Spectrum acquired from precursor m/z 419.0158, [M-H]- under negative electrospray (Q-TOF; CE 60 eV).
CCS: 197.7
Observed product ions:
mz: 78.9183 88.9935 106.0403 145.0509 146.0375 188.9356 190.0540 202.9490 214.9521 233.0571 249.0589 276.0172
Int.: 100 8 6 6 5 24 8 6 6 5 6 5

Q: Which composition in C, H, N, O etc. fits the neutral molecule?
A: C17H14BrFN4O3
Q: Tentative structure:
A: o1c(-c2cnn(C)c2)nc(C(=O)NC2COc3cc(F)c(Br)cc32)c1C
